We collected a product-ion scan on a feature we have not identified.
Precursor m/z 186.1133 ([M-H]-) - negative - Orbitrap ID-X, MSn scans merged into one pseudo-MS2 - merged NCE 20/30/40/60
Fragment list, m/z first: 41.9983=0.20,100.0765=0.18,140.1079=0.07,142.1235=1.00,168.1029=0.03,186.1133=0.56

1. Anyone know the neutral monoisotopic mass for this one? 187.1208
2. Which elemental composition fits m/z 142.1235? C8H16NO-
3. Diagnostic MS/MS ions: 41.9983 = cyanate
4. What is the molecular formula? C9H17NO3
5. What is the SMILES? C(=O)(NCCCC(=O)O)C(C)(C)C
6. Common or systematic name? Pivagabine
